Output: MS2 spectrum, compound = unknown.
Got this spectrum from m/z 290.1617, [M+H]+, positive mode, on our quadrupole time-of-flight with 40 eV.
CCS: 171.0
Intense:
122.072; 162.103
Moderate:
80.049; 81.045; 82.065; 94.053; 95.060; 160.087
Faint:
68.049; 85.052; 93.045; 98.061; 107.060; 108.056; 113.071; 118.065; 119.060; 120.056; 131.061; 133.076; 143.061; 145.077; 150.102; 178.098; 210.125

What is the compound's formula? C14H19N5O2
Which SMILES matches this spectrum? n1(CC)cc(OC2CN(Cc3ncccn3)CC2O)cn1
